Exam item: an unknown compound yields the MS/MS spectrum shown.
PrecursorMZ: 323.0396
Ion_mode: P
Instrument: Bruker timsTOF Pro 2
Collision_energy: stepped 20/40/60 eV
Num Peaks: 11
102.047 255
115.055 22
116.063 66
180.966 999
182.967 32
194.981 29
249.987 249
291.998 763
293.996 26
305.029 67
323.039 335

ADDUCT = [M+H]+
FORMULA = C14H15BrN2O2
SMILES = CNC(=O)CCc1nc(C)c(-c2ccc(Br)cc2)o1
NAME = 3-[5-(4-bromophenyl)-4-methyl-1,3-oxazol-2-yl]-N-methylpropanamide
